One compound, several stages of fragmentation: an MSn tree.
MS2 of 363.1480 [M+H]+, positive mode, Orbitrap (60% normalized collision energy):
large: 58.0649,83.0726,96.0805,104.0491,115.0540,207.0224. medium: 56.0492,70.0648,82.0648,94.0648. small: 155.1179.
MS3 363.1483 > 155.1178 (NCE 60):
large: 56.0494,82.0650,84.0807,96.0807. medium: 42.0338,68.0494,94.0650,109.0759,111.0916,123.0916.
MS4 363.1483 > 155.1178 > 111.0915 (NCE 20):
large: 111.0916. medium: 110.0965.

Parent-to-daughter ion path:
C17H23N4O3S+ -(C9H8N2O2S)-> C8H15N2O+ -(C2H4O)-> C6H11N2+
Formula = C17H22N4O3S
Smiles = CN1CCC2OCCN(S(=O)(=O)c3cnn(-c4ccccc4)c3)C2C1
